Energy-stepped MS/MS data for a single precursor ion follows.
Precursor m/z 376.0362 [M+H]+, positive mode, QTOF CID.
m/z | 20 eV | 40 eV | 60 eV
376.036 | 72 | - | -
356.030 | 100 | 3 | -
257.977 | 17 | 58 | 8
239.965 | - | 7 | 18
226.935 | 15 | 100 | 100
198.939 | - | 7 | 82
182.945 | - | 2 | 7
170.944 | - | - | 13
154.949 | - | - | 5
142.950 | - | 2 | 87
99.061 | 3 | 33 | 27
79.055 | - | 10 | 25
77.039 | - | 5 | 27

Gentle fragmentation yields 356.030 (C15H16BrFNO3+) as the main ion, while stronger fragmentation makes 226.935 (C8H4BrO3+) the main ion.
Fragments: 356.030 C15H16BrFNO3+; 257.977 C9H9BrNO3+; 239.965 C9H7BrNO2+; 226.935 C8H4BrO3+; 198.939 C7H4BrO2+; 170.944 C6H4BrO+; 99.061 C6H8F+; 79.055 C6H7+
Formula: C15H16BrF2NO3
Smiles: CN(C(=O)c1cc(Br)cc(C(=O)O)c1)C1CCC(F)(F)CC1
